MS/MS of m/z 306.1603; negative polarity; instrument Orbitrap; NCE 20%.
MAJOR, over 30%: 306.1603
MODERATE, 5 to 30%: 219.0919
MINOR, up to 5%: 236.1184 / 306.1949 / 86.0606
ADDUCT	[M-H]-
NEUTRAL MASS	307.1685
FORMULA	C19H21N3O
FRAGMENTS	219.0919 C15H11N2-
SMILES	CC(C)C(=O)NC(Cc1ccccc1)c1nc2ccccc2[nH]1
